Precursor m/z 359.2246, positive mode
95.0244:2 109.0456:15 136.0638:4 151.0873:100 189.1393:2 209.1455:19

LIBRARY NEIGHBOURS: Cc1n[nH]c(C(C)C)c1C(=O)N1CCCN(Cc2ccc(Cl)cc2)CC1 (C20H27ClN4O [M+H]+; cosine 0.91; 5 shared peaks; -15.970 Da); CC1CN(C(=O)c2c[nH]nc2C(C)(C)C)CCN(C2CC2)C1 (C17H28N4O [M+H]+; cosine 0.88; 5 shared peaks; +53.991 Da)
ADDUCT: [M+H]+
FORMULA: C20H27FN4O
FRAGMENTS: 209.1455 C12H18FN2+; 151.0873 C8H11N2O+; 136.0638 C7H8N2O+; 109.0456 C7H6F+
DIAGNOSTIC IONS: 109.0456 = fluorobenzyl
GROUPS: amide; tertiary amine; benzene ring; pyrazole; aryl fluoride
SMILES: CC(C)(C)c1n[nH]cc1C(=O)N1CCCN(Cc2ccc(F)cc2)CC1
INSTRUMENT: Bruker timsTOF Pro 2
COLLISION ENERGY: 40 eV
CCS: 185.1
